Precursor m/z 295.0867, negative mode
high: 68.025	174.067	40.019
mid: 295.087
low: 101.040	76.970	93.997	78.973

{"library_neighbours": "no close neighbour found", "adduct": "[M-H]-", "neutral_mass": "296.0943", "candidate_formulas": "C11H18ClFN2O4 (+0.2 ppm), C12H16N4O3S (-1.1 ppm), C7H17ClN8OS (+1.8 ppm), C13H22Cl2O3 (-2.1 ppm); 20 CHNOPSFCl formulas within 5 ppm", "formula": "C12H16N4O3S", "smiles": "CS(=O)(=O)NCCn1cc(C(O)c2ccccc2)nn1", "instrument": "Orbitrap ID-X, MSn scans merged into one pseudo-MS2", "collision_energy": "merged NCE 20/30/40/60"}
